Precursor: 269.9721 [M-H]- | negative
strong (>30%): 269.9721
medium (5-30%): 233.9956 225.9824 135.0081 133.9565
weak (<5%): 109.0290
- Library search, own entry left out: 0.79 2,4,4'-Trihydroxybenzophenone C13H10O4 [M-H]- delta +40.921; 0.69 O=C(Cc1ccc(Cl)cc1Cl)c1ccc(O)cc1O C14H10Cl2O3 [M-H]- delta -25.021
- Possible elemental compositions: C8H3F2N5S2 (-1.5 ppm), C7H7F2NO4S2 (+3.4 ppm), C11H7Cl2NO3 (-3.4 ppm), C10H4ClF2N3S (+4.1 ppm); 13 CHNOPSFCl formulas within 5 ppm
- What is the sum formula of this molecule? C11H7Cl2NO3
- Losses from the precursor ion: ClH (hydrogen chloride) to 233.9956
- To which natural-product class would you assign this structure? Alkaloids > Proline alkaloids > Pyrrole alkaloids
- Propose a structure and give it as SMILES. O=C(c1cc(Cl)c(Cl)[nH]1)c1c(O)cccc1O
- Identity: Pyoluteorin
- Which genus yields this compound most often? Pseudomonas
- Which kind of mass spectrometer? Orbitrap ID-X
- Which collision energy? 20% (normalized)
